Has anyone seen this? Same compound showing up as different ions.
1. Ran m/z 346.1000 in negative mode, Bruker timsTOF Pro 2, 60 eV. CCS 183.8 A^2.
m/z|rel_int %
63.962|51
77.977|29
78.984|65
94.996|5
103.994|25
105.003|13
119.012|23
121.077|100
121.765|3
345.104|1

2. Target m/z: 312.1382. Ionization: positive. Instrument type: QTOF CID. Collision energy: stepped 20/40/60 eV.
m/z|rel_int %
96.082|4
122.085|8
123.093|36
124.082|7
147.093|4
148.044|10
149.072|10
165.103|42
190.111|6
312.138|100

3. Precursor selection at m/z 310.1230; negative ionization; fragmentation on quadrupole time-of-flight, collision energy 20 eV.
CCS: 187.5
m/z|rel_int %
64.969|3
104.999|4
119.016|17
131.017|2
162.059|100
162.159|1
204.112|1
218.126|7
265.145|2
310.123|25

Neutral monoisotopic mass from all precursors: 311.1306 from 346.1000 as [M+Cl]-, 311.1309 from 312.1382 as [M+H]+, 311.1303 from 310.1230 as [M-H]-.
1. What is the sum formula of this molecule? C14H21N3O3S
2. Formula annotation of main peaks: from the [M+Cl]- precursor, 121.077 C7H9N2-, 105.003 C3H5O2S-, 94.996 C5H3S-, 78.984 CH3O2S-, 63.962 O2S-
3. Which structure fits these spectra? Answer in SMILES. Cc1ccc(NC(=O)CC2CS(=O)(=O)CCN2C)c(C)n1
